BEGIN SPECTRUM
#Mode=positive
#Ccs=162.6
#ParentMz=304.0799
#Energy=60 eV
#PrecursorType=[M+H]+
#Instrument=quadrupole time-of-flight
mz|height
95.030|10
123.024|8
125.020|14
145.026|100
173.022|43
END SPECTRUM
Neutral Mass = 303.0718
Formula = C13H12F3NO4
Fragments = 173.022 C8H4F3O+; 145.026 C7H4F3+; 125.020 C7H3F2+
Smiles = O=C(O)C1COCCN1C(=O)c1ccc(C(F)F)cc1F
Name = 4-[4-(difluoromethyl)-2-fluorobenzoyl]morpholine-3-carboxylic acid
